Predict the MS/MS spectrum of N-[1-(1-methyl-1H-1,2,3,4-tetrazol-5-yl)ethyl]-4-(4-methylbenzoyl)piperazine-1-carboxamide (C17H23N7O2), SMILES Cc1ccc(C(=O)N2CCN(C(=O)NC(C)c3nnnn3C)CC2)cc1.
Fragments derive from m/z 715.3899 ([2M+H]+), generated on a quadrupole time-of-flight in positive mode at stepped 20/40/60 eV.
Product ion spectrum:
#;m/e;rel_int
1;119.0492;40
2;154.0730;15
3;205.1332;31
4;231.1141;4
5;274.1553;3
6;358.1991;100
